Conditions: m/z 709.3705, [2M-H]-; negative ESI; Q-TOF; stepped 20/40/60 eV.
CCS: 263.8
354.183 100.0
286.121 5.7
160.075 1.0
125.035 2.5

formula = C20H25N3O3
smiles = Cc1cc(C(=O)N2CCOC(c3cccc(O)c3)C2)nn1C(C)C1CC1
